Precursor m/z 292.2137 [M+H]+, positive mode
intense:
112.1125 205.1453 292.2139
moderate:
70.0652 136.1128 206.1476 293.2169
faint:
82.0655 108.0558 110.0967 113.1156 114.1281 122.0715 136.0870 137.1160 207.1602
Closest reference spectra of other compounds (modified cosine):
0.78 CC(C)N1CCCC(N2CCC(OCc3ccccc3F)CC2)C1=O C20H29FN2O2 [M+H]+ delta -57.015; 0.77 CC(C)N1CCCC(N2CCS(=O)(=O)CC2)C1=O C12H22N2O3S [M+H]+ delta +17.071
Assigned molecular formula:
C15H25N5O
Write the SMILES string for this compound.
CC(C)N1CCCC(N2CCC(c3nnc[nH]3)CC2)C1=O
MS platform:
Bruker timsTOF Pro 2
Energy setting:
20/40/60 eV combined
Collision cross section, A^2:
171.6
